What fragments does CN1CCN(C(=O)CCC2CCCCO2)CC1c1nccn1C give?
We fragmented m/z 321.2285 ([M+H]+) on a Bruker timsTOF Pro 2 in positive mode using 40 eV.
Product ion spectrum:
70.0652 -> 4 <C4H8N+>
79.0547 -> 5 <C6H7+>
81.0703 -> 32 <C6H9+>
83.0608 -> 62 <C4H7N2+>
84.0683 -> 4 <C4H8N2+>
85.0287 -> 12 <C4H5O2+>
95.0864 -> 34 <C7H11+>
97.0656 -> 30 <C6H9O+>
97.0771 -> 4 <C5H9N2+>
98.0845 -> 17 <C5H10N2+>
99.0925 -> 78 <C5H11N2+>
123.0815 -> 45 <C8H11O+>
140.0951 -> 2 <C7H12N2O+>
141.0921 -> 100 <C8H13O2+>
198.1486 -> 3 <C11H20NO2+>
239.1760 -> 80 <C13H23N2O2+>
Collision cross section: 171.5
